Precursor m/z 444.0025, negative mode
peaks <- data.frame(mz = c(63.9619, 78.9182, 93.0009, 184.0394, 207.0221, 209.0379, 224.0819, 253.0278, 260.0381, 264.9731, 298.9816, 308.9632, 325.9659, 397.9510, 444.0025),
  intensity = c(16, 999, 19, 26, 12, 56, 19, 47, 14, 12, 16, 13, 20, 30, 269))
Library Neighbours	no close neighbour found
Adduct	[M-H]-
Formula	C19H16BrN3O3S
Groups	amide, sulfone, benzene ring, aryl bromide
Smiles	CCS(=O)(=O)c1ccc(-c2ccc(NC(=O)c3ccccc3Br)cc2)nn1
Instrument	Orbitrap ID-X
Collision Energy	merged NCE 20/45/60
